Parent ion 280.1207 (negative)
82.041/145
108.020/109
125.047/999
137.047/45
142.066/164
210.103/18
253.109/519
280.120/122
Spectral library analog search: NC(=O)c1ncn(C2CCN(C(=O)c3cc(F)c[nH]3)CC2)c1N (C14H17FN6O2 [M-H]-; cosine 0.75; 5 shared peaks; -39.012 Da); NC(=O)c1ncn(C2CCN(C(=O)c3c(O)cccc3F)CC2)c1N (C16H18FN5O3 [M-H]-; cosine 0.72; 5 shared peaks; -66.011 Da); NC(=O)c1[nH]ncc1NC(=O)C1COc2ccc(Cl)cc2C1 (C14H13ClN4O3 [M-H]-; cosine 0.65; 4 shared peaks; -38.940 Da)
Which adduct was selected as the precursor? [M-H]-
What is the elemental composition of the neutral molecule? C15H15N5O
What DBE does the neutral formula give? 11
Please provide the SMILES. N#CC1CN(C(=O)Cc2nc[nH]n2)CC1c1ccccc1
Instrument: Bruker timsTOF Pro 2
Energy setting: 20 eV
CCS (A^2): 164.6
